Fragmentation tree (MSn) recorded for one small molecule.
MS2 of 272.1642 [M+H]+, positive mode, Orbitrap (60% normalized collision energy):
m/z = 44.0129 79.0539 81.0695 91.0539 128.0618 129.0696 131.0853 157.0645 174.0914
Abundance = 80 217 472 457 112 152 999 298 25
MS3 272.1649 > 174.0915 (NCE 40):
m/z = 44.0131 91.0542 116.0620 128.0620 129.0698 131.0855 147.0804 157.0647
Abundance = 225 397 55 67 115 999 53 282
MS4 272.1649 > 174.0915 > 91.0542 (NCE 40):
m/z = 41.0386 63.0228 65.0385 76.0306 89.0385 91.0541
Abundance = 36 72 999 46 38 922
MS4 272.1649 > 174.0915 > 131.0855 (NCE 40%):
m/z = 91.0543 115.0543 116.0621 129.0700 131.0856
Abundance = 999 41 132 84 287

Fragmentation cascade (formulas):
C17H22NO2+ -(C6H10O)-> C11H12NO+ -(C4H5NO)-> C7H7+
C17H22NO2+ -(C6H10O)-> C11H12NO+ -(CHNO)-> C10H11+
FORMULA	C17H21NO2
SMILES	O=C(NC1CCC(O)CC1)c1ccc2c(c1)CCC=C2
